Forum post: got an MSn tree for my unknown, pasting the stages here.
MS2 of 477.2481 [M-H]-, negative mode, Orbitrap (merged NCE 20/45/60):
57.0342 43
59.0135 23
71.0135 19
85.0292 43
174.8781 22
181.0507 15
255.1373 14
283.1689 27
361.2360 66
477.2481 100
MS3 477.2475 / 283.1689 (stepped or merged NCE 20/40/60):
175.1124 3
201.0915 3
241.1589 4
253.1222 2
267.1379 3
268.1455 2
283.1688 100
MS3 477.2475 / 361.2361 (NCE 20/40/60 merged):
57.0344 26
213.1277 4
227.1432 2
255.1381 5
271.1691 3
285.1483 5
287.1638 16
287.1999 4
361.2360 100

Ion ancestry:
C26H37O8-, minus C7H14O6 gives C19H23O2-
C26H37O8-, minus C4H4O4 gives C22H33O4-
{"formula": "C26H38O8", "class": "Lipids and lipid-like molecules > Steroids and steroid derivatives > Steroid acids", "smiles": "C=C1CC2C(C)(CCC(=O)O)C(C(C)(C)O)CCC2(C)C2C(=O)OC(C)(C(=O)OC)C(=O)C12C"}
